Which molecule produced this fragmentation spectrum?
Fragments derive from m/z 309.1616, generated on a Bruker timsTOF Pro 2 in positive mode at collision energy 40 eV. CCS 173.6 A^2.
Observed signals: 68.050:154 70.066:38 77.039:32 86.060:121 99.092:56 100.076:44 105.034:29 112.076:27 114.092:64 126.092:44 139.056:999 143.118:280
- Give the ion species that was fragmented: [M+H]+
- Give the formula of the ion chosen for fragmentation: C16H22FN2O3+
- Which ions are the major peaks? 143.118 C7H15N2O+, 139.056 C8H8FO+, 114.092 C6H12NO+, 86.060 C4H8NO+, 68.050 C4H6N+
- Neutral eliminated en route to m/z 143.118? C9H7FO2
- State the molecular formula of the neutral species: C16H21FN2O3
- Unsaturation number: 7
- Which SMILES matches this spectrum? C(=O)(Cc1ccc(OC)c(F)c1)N1CC2OCCN(C)C2C1
